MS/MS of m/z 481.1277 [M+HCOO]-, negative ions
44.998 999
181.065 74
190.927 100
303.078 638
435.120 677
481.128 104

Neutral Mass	436.1289
Formula	C22H25ClO7
Class	Benzene and substituted derivatives / Diphenylmethanes
Name	Ertugliflozin
Smiles	CCOc1ccc(Cc2cc(C34OCC(CO)(O3)C(O)C(O)C4O)ccc2Cl)cc1
Instrument	Orbitrap ID-X
Collision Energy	merged NCE 15/20/60
